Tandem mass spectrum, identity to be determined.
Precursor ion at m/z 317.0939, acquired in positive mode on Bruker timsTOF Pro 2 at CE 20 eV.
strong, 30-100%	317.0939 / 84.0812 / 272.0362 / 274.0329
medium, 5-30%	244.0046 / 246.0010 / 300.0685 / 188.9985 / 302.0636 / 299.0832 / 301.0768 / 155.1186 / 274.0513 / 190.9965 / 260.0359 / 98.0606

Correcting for [M+H]+, the parent compound comes out at 317.0939 - 1.0073 = 316.0866 Da.
formula_candidates=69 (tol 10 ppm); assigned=C13H18Cl2N4O; error=+2.7 ppm; rdbe=6
What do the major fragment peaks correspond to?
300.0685 C13H16Cl2N3O+, loss of ammonia (H3N)
272.0362 C11H12Cl2N3O+, loss of dimethylamine or ethylamine (C2H7N)
244.0046 C9H8Cl2N3O+, loss of C4H11N
188.9985 C7H7Cl2N2+, loss of C6H12N2O
84.0812 C5H10N+, loss of C8H9Cl2N3O
Candidate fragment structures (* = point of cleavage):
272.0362 *CCC(*)C(=O)NCCNc1ncc(Cl)cc1Cl
244.0046 *C(*)C(=O)NCCNc1ncc(Cl)cc1Cl
188.9985 *CCNc1ncc(Cl)cc1Cl
84.0812 *C1CCN1CC
Confirmed: Clc1cnc(NCCNC(=O)C2CCN2CC)c(Cl)c1 (C13H18Cl2N4O).
